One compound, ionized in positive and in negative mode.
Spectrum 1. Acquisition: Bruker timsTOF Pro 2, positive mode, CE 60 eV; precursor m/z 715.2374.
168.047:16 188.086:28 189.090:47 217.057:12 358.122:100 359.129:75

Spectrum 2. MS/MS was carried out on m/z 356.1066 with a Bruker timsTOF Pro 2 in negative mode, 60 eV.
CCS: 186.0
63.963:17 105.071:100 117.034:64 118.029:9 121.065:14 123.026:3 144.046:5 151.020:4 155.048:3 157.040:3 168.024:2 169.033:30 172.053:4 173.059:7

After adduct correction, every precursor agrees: 357.1151 from 715.2374 as [2M+H]+, 357.1139 from 356.1066 as [M-H]-.
From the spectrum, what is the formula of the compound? C18H19N3O3S. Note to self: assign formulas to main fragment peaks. from the [2M+H]+ precursor, 358.122 C18H20N3O3S+; 168.047 C8H10NOS+. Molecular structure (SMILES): COc1ccccc1-c1cc(NS(=O)(=O)c2ccc(C)cc2C)[nH]n1.
